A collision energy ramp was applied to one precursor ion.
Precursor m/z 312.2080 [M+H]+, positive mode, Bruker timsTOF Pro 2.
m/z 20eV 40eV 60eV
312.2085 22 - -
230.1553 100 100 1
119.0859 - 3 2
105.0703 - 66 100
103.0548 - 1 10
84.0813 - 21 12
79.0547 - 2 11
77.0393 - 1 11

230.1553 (C15H20NO+) is most intense at low collision energy but is overtaken by 105.0703 (C8H9+) at high collision energy.
Major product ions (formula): 230.1553 C15H20NO+, 105.0703 C8H9+, 84.0813 C5H10N+, 79.0547 C6H7+, 77.0393 C6H5+. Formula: C19H25N3O. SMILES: O=C(CCc1ccc(C)cc1)N1CCCC1Cn1ccnc1C.
